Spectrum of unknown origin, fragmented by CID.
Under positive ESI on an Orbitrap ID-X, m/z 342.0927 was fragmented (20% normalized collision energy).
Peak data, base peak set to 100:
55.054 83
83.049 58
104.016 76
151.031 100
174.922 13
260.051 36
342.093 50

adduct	[M+H]+
formula	C16H20ClNO3S
smiles	O=C(C1CCC1)N1CCC(c2ccccc2Cl)S(=O)(=O)CC1
